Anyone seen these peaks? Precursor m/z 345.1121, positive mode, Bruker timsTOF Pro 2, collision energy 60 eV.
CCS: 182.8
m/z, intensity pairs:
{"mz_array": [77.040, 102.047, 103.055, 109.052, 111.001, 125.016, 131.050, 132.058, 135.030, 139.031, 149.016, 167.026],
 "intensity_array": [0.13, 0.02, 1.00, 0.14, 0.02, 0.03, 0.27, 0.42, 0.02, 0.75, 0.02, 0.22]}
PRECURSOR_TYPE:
[M+H]+
What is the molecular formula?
C17H17ClN4O2
Inferred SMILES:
n1c(NC(=O)C2CCOc3ccc(Cl)cc32)c(C#N)cn1C(C)C
